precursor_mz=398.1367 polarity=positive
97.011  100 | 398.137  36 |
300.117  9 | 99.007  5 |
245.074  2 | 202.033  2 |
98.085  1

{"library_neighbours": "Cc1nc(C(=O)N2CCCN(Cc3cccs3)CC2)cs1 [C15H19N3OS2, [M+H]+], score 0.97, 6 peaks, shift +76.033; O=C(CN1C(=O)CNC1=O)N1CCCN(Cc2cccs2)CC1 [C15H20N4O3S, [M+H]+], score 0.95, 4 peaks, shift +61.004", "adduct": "[M+H]+", "formula": "C21H23N3OS2", "fragments": "300.117 C16H18N3OS+, 97.011 C5H5S+", "groups": "amide, tertiary amine, benzene ring, thiophene, thiazole", "name": "1-(2-benzyl-1,3-thiazole-4-carbonyl)-4-[(thiophen-2-yl)methyl]-1,4-diazepane", "smiles": "O=C(c1csc(Cc2ccccc2)n1)N1CCCN(Cc2cccs2)CC1", "instrument": "Bruker timsTOF Pro 2", "collision_energy": "20/40/60 eV combined", "ccs": "186.2"}
